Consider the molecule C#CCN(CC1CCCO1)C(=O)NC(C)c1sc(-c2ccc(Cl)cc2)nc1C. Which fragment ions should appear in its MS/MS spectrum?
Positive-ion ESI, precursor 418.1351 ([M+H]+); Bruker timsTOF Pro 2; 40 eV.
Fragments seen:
m/e	I	Annotation
85.0651	4	C5H9O+
94.0656	4	C6H8N+
99.0271	4
138.0921	6	C8H12NO+
140.1078	9	C8H14NO+
166.0872	21	C9H12NO2+
210.0147	18	C10H9ClNS+
236.0300	85	C12H11ClNS+
279.0360	100	C13H12ClN2OS+
